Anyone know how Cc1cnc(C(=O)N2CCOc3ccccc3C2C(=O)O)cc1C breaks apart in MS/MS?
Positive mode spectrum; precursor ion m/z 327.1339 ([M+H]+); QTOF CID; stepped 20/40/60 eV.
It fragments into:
77.040 16 C6H5+
106.066 100 C7H8N+
133.077 23 C8H9N2+
134.063 21 C8H8NO+
148.077 33 C9H10NO+
177.103 74 C10H13N2O+
281.129 64 C17H17N2O2+
327.134 52 C18H19N2O4+
Ion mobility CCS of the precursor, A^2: 175.8
